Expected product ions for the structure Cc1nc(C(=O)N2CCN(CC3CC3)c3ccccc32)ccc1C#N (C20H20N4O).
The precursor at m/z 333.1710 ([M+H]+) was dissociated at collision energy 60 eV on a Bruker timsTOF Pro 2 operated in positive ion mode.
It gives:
strong (>30%): 133.077 [C8H9N2+] 147.092 [C9H11N2+]
medium (5-30%): 92.050 [C6H6N+] 106.066 [C7H8N+] 119.061 [C7H7N2+] 131.061 [C8H7N2+] 132.069 [C8H8N2+] 145.077 [C9H9N2+] 146.084 [C9H10N2+] 159.093 [C10H11N2+] 187.124 [C12H15N2+]
